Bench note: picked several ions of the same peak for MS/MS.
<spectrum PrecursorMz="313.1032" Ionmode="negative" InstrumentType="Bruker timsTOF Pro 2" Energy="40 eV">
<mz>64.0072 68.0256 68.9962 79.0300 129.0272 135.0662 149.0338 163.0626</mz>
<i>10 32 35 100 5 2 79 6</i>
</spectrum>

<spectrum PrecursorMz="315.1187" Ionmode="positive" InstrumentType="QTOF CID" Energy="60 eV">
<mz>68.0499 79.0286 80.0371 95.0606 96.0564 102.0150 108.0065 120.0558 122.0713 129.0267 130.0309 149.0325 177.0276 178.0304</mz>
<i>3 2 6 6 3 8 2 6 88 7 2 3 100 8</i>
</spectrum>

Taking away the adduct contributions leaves 314.1105 from 313.1032 as [M-H]-; 314.1114 from 315.1187 as [M+H]+.
formula: C12H13F3N6O
fragments: from the [M+H]+ precursor, 177.0276 C6H4F3N2O+; 122.0713 C6H8N3+; 120.0558 C6H6N3+; 95.0606 C5H7N2+; 80.0371 C4H4N2+
smiles: Cn1nc(C(F)(F)F)cc1C(=O)NC1CCCn2ncnc21
